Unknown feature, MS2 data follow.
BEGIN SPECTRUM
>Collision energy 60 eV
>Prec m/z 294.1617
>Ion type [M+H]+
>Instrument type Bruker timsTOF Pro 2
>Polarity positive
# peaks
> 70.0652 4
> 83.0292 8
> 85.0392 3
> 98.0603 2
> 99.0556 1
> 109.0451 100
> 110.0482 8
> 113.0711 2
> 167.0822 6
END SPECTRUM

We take [M+H]+, so the intact neutral weighs 294.1617 - 1.0073 = 293.1544 Da.
Taking C15H20FN3O2 from the 15 candidates at 10 ppm (+1.6 ppm error, RDBE 7).
Reading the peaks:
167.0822 C8H11N2O2+, loss of C7H10FN
109.0451 C7H6F+, loss of C8H15N3O2; fluorobenzyl
70.0652 C4H8N+, loss of C11H13FN2O2; pyrrolinium (proline/pyrrolidine immonium)
Candidate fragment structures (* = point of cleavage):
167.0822 *C(=O)N1CCC(NC(=O)C(*)C)C1
109.0451 *Cc1cccc(F)c1
70.0652 *C1CCN(*)C1
Identified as CC(Cc1cccc(F)c1)C(=O)NC1CCN(C(N)=O)C1 (molecular formula C15H20FN3O2).
